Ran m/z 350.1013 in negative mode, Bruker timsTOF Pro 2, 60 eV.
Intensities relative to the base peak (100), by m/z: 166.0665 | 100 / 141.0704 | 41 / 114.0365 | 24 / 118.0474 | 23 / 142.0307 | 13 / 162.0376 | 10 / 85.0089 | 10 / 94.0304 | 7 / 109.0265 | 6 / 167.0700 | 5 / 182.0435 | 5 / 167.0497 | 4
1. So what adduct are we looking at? [M-H]-
2. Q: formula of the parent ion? C18H15F3NO3-
3. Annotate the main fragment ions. 182.0435 C6H7F3NO2-, 166.0665 C12H8N-, 162.0376 C6H6F2NO2-, 142.0307 C6H5FNO2-, 141.0704 C11H9-, 118.0474 C5H6F2N-, 109.0265 C4H4F3-, 94.0304 C5H4NO-
4. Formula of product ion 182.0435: C6H7F3NO2-
5. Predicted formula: C18H16F3NO3
6. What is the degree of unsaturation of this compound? 10
7. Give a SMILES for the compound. O=C(O)C1CN(C(=O)Cc2cccc3ccccc23)CC1C(F)(F)F
